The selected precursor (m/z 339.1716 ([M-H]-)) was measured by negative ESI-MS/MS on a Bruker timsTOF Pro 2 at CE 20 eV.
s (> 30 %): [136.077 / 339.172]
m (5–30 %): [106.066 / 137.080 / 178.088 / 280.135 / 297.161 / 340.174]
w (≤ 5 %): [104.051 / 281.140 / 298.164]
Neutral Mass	340.1787
Formula	C20H24N2O3
Rdbe	10
Groups	amide; methoxy; benzene ring
Smiles	O(C)Cc1ccc(NC(=O)CC(NC(C)=O)c2ccc(C)cc2)cc1
Name	3-acetamido-N-[4-(methoxymethyl)phenyl]-3-(4-methylphenyl)propanamide
